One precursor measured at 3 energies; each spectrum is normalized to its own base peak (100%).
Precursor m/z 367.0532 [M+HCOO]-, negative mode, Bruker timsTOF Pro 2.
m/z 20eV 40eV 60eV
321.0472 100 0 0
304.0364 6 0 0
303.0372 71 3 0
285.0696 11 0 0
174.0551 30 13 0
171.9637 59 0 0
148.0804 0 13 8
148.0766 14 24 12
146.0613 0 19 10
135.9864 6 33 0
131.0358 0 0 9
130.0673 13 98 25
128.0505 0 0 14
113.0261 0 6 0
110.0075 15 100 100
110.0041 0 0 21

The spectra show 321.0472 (C15H14ClN2O2S-) as the strongest signal at low energy, with 110.0075 (C5H4NS-) taking its place at high energy.
Formula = C15H15ClN2O2S
Smiles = O=C(NCc1ccc(Cl)s1)NC1c2ccccc2CC1O
